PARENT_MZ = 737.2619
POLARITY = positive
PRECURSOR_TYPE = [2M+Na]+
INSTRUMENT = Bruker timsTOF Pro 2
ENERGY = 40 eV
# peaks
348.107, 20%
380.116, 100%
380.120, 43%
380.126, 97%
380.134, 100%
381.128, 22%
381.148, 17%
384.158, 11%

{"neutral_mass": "357.1376", "formula": "C20H20FNO4"}
